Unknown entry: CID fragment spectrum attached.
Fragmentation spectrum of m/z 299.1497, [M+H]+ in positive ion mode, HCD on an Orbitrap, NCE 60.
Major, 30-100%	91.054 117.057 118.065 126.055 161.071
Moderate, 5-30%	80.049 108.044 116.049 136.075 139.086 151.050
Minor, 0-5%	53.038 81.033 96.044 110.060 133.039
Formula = C16H18N4O2
Groups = urea; pyridine
Smiles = CN(Cc1cccc(=O)[nH]1)C(=O)Nc1cccc(C2CC2)n1
